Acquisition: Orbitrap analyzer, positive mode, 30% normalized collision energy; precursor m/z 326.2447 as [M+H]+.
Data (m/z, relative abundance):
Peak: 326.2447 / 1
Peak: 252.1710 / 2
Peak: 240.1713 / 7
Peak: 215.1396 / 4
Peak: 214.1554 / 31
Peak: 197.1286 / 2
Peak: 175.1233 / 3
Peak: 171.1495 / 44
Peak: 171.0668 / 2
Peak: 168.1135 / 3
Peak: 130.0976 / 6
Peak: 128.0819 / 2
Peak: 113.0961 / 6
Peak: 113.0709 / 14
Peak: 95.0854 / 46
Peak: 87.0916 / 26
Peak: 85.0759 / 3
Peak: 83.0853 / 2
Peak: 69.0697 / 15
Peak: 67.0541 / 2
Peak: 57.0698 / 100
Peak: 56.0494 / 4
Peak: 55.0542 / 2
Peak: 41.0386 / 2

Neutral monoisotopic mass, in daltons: 325.2365
Peak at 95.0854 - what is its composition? C7H11+
Precursor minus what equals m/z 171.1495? C8H13NO2
Proposed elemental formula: C17H31N3O3
Determine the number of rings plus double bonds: 4
Structure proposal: CC1(C)CC(NC(=O)N2CCN(C(=O)C(C)(C)C)CC2)CCO1
